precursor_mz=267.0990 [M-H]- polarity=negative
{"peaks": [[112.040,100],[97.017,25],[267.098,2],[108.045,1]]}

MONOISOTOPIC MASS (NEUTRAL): 268.1059. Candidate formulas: C8H12F4N6 (+1.2 ppm), C12H16N2O5 (+1.3 ppm), C13H12N6O (-3.7 ppm), C11H21ClO5 (-5.5 ppm), C12H19ClF2O2 (+7.9 ppm); 22 CHNOPSFCl formulas within 10 ppm. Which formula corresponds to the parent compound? C12H16N2O5. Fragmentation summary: 112.040 C5H6NO2-; 97.017 C4H3NO2-. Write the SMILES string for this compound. COCc1cc(C(=O)N(C2CC2)C(C)C(=O)O)no1. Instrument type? Bruker timsTOF Pro 2. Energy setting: 20/40/60 eV combined. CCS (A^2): 225.6.
